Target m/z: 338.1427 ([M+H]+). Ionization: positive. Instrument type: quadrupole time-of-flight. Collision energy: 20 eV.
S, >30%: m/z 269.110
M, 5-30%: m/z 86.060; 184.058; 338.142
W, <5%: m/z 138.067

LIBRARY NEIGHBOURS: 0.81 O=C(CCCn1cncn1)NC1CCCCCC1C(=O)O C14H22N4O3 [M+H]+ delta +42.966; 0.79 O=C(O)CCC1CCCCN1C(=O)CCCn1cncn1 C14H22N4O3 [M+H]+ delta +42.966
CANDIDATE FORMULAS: C17H21ClFN3O (-0.9 ppm), C15H17F2N5O2 (+1.2 ppm), C11H24N5O3PS (+5.0 ppm), C14H19N5O5 (-9.5 ppm); 51 CHNOPSFCl formulas within 10 ppm
FORMULA: C15H17F2N5O2
PRECURSOR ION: C15H18F2N5O2+
FRAGMENTS: 269.110 C13H15F2N2O2+, 184.058 C9H8F2NO+, 86.060 C4H8NO+
GROUPS: amide, benzene ring, aryl fluoride
SMILES: O=C(CCCn1cncn1)NCCNC(=O)c1ccc(F)cc1F
